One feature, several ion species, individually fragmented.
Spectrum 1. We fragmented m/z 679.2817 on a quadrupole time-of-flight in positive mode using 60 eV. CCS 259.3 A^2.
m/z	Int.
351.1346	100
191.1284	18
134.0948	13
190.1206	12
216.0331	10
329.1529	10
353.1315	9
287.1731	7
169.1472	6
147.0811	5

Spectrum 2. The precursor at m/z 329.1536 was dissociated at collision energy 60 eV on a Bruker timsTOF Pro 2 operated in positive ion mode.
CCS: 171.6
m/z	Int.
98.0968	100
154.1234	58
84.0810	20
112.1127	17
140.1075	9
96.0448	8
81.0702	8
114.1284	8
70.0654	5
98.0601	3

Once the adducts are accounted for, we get 328.1462 from 679.2817 as [2M+Na]+; 328.1463 from 329.1536 as [M+H]+.
{"formula": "C15H24N2O4S", "fragments": "from the [M+H]+ precursor, 154.1234 C9H16NO+; 140.1075 C8H14NO+; 112.1127 C7H14N+; 98.0968 C6H12N+; 84.0810 C5H10N+", "smiles": "S(=O)(=O)(Cc1cc(C)on1)C(C)C(=O)N1CC(C)CC(C)C1"}
